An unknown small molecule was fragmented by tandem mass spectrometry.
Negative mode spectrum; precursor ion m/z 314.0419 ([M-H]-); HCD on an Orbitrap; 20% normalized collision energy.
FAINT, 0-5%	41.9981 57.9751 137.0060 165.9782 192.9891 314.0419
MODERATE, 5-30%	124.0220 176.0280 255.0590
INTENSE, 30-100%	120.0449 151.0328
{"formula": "C15H13N3OS2", "smiles": "Cc1sc(NC(=S)NC(=O)c2ccccc2)c(C#N)c1C"}
